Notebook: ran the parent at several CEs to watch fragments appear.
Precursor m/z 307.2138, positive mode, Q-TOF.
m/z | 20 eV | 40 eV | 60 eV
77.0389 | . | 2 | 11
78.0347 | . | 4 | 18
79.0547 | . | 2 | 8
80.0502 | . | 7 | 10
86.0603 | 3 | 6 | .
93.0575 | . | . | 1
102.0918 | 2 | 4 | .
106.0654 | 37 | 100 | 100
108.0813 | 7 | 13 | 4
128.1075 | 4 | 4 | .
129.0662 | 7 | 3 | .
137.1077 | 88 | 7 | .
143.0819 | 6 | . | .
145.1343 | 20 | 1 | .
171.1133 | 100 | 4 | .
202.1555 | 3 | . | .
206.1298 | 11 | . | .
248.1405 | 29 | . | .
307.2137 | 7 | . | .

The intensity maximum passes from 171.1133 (C8H15N2O2+) at low energy to 106.0654 (C7H8N+) at high energy.
adduct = [M+H]+
fragments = 248.1405 C13H18N3O2+; 206.1298 C11H16N3O+; 171.1133 C8H15N2O2+; 145.1343 C7H17N2O+; 137.1077 C8H13N2+; 108.0813 C7H10N+; 106.0654 C7H8N+; 80.0502 C5H6N+
formula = C16H26N4O2
smiles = CC(C)NC(=O)CC(C)NC(=O)N(C)C(C)c1cccnc1
